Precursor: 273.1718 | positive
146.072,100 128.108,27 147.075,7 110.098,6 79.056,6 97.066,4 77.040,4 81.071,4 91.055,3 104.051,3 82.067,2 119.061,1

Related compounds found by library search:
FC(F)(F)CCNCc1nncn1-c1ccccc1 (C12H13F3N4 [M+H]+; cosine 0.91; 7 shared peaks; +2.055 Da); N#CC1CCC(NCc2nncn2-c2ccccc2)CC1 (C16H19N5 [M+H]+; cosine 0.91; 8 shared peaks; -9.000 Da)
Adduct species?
[M+H]+
Mass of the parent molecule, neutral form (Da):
272.1637
What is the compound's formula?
C15H20N4O
Diagnostic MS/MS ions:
77.040 = phenyl
Exam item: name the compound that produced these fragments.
[(oxan-2-yl)methyl][(4-phenyl-4H-1,2,4-triazol-3-yl)methyl]amine
Structure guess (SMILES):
c1ccc(-n2cnnc2CNCC2CCCCO2)cc1
Instrument:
Bruker timsTOF Pro 2
CE:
40 eV
CCS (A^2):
163.7
